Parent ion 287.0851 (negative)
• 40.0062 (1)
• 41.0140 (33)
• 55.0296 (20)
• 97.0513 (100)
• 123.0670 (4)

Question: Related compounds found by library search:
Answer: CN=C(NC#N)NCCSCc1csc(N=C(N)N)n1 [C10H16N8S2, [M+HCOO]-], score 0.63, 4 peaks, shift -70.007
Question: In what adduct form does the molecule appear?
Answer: [M+Cl]-
Question: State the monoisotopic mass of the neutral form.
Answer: 252.1157
Question: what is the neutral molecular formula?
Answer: C10H16N6S
Question: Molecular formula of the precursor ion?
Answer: C10H16ClN6S-
Question: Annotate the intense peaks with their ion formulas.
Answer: 123.0670 C5H7N4-; 97.0513 C3H5N4-; 55.0296 C2H3N2-; 41.0140 CHN2-
Question: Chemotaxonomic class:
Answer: Imidazoles
Question: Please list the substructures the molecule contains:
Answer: nitrile; guanidine; thioether; imidazole
Question: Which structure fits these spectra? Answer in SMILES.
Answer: CN=C(NC#N)NCCSCc1nc[nH]c1C
Question: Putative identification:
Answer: cimetidine
Question: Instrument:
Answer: Orbitrap ID-X
Question: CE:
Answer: NCE 60%
